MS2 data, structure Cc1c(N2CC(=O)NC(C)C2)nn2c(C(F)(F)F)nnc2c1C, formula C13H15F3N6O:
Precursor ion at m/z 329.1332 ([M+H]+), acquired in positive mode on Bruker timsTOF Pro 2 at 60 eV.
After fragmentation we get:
78.0350:38.2
80.0513:69.5
81.0459:23.8
90.0155:61.3
91.0117:26.6
92.0506:56.6
94.0656:25.5
142.0469:29.1
169.0583:100.0
170.0527:46.5
190.0594:53.3
244.0801:28.3 C9H9F3N5+
CCS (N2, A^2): 171.9
